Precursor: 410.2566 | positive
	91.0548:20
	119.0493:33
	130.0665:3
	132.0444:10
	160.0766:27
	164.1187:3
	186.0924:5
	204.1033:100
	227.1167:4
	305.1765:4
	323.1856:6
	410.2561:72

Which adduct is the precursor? [M+H]+
Monoisotopic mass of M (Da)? 409.2478
Formula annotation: C23H31N5O2
Formula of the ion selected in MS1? C23H32N5O2+
Which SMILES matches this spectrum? CC1c2nnc(C3CCCC3)n2CCN1C(=O)c1ccccc1CN1CCOCC1
Instrument: Bruker timsTOF Pro 2
Energy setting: stepped 20/40/60 eV
Collision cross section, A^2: 283.0
